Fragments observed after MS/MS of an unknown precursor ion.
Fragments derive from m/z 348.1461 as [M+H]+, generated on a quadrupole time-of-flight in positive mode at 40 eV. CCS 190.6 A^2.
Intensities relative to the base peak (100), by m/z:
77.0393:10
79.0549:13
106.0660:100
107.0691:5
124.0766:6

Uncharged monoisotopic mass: 347.1382. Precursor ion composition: C19H18N5O2+. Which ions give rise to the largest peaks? 106.0660 C7H8N+, 79.0549 C6H7+, 77.0393 C6H5+. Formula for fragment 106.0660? C7H8N+. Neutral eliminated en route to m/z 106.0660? C12H10N4O2. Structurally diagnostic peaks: 77.0393 = phenyl. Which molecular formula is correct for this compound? C19H17N5O2. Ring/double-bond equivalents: 14. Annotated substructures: benzene ring, pyridine, imidazole. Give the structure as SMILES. Cc1ccc(-c2nc(-c3cccc(-n4c(C)c[nH]c4=O)c3)no2)nc1C.
